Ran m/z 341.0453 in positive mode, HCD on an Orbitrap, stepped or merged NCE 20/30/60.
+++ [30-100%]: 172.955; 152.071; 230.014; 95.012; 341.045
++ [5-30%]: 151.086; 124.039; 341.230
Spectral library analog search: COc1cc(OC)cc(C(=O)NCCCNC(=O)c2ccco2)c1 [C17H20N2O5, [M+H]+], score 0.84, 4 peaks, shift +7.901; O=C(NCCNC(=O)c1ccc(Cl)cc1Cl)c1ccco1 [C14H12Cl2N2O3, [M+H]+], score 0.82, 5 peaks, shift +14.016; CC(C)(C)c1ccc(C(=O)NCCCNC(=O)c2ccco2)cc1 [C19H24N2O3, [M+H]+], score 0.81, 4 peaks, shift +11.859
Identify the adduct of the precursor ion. [M+H]+
What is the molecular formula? C15H14Cl2N2O3
Peak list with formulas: 230.014 C10H10Cl2NO+, 172.955 C7H3Cl2O+, 152.071 C8H10NO2+
Can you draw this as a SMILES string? O=C(NCCCNC(=O)c1cc(Cl)ccc1Cl)c1ccco1
